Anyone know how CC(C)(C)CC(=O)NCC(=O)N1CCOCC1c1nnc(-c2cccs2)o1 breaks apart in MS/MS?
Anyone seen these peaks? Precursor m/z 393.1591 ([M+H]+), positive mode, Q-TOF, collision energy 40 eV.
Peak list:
# Intense [above 30% of base peak]
86.0613 / 99.0816 / 153.0127
# Moderate [5-30%]
128.1080 / 156.1032 / 238.0661
# Faint [below 5%]
110.0069 / 110.9909
CCS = 192.7
